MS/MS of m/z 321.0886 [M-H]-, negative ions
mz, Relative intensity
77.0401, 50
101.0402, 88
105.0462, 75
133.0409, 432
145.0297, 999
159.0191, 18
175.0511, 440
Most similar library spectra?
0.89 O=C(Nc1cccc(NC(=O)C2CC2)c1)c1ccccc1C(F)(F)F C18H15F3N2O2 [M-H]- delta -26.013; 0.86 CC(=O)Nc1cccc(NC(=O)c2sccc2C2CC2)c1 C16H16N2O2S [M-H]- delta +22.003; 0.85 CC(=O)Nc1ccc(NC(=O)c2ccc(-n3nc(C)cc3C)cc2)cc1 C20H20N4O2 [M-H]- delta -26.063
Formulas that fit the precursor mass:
C18H14N2O4 (+1.6 ppm), C10H18F4N2O3S (-4.8 ppm), C8H16Cl2N10 (+6.9 ppm); 71 CHNOPSFCl formulas within 10 ppm
Composition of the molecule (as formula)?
C18H14N2O4
Determine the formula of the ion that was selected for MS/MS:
C18H13N2O4-
Structure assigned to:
N-(4-acetamidophenyl)-4-oxo-4H-chromene-2-carboxamide
Report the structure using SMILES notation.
CC(=O)Nc1ccc(NC(=O)c2cc(=O)c3ccccc3o2)cc1
Which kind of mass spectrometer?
Bruker timsTOF Pro 2
Energy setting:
40 eV
CCS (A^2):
182.2
